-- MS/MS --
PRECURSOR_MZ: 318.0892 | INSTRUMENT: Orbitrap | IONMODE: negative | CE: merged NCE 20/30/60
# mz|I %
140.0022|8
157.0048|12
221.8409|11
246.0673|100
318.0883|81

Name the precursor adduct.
[M-H]-
What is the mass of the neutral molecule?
319.0975
Determine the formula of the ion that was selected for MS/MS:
C17H17ClNO3-
Determine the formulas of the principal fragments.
246.0673 C14H13ClNO-, 140.0022 C7H5ClO-
What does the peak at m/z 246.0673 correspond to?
C14H13ClNO-
Precursor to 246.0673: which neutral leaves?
C3H4O2
Top-ranked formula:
C17H18ClNO3
DBE:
9
Chemical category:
Benzene and substituted derivatives / Benzoic acids and derivatives
What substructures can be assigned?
carboxylic acid; secondary amine; benzene ring; aryl chloride
Deduced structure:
CCOc1ccc(CNCc2ccc(C(=O)O)cc2)cc1Cl
